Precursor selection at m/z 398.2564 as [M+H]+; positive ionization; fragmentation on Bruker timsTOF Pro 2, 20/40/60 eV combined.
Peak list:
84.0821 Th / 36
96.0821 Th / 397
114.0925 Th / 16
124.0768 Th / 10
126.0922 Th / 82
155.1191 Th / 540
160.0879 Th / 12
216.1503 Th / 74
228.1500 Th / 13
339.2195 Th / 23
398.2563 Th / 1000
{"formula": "C22H31N5O2", "smiles": "CC(=O)NC1CCCN(CC(=O)Nc2cc(C(C)(C)C)nn2-c2ccccc2)C1"}
